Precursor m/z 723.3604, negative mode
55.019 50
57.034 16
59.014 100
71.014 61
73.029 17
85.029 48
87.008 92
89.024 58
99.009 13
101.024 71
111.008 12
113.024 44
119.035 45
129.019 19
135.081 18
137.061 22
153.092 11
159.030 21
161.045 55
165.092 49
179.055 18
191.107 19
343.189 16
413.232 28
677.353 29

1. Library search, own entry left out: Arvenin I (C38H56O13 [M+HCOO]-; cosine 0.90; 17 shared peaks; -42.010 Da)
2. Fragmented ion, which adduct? [M+HCOO]-
3. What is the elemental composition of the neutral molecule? C36H54O12
4. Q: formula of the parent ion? C37H55O14-
5. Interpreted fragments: 101.024 C4H5O3-, 87.008 C3H3O3-, 59.014 C2H3O2-
6. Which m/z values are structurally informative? 113.024 = hexuronic-acid or hexose ring fragment; 59.014 = acetate or sugar cross-ring ion
7. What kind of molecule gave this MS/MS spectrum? Steroids and steroid derivatives / Steroidal glycosides
8. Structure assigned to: arvenin III
9. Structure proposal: CC(C)(O)C=CC(=O)C(C)(O)C1C(O)CC2(C)C3CC=C4C(CC(OC5OC(CO)C(O)C(O)C5O)C(=O)C4(C)C)C3(C)C(=O)CC12C
10. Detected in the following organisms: Picrorhiza kurrooa, Bryonia cretica
11. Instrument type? Orbitrap ID-X, MSn scans merged into one pseudo-MS2
12. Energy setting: NCE 20/30/40/60 merged
